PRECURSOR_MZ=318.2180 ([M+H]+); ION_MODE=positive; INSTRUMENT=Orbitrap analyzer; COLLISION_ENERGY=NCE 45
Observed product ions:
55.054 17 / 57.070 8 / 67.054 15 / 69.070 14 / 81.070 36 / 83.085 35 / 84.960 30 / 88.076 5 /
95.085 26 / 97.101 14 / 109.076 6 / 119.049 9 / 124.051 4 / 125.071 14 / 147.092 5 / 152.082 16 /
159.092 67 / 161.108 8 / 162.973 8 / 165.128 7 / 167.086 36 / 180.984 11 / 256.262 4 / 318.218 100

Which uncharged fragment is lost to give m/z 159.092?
C8H17NO2
Deduce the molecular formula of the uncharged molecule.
C18H27N3O2
Rings/DBs:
7
Key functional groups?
aniline nitrogen; nitrile; morpholine
What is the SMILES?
C(CC)CC1CCC(c2nc(C#N)c(N3CCOCC3)o2)CC1
What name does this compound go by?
2-(4-butylcyclohexyl)-5-(4-morpholinyl)-1,3-oxazole-4-carbonitrile
